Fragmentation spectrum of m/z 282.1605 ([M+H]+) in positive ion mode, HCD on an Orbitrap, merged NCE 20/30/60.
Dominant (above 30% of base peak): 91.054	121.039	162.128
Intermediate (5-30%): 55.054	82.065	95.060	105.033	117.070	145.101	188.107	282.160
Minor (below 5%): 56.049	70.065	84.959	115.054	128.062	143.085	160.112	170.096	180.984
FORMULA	C17H19N3O
SMILES	O=C(Nc1ccncc1)N1CCCCC1c1ccccc1
